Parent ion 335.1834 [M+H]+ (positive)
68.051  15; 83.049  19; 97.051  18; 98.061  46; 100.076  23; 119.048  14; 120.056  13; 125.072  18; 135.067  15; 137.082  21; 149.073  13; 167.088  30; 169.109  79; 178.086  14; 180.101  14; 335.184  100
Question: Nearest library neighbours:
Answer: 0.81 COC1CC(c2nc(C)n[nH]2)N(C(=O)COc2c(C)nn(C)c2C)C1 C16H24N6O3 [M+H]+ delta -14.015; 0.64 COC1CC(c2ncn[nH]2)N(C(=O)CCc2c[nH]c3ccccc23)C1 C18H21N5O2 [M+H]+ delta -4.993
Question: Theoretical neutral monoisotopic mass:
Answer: 334.1753
Question: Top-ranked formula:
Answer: C15H22N6O3
Question: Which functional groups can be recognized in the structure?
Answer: amide, methoxy, pyrrolidine, pyrazole
Question: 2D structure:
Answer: COC1CC(c2ncn[nH]2)N(C(=O)COc2c(C)nn(C)c2C)C1
Question: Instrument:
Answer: Bruker timsTOF Pro 2
Question: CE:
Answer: stepped 20/40/60 eV
Question: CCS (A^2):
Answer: 180.0
